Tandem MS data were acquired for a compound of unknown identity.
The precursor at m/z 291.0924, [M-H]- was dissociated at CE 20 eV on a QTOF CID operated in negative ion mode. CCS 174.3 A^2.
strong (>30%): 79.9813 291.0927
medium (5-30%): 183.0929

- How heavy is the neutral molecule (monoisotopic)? 292.0994
- What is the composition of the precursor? C13H15N4O2S-
- Assign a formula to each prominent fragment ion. 183.0929 C12H11N2-; 79.9813 H2NO2S-
- Composition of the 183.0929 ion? C12H11N2-
- what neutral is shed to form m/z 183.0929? CH4N2O2S
- Determine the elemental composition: C13H16N4O2S
- How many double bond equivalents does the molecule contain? 8
- Key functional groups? sulfonamide, benzene ring, pyrazole
- SMILES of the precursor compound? NS(=O)(=O)NCc1nn(-c2ccccc2)c2c1CCC2
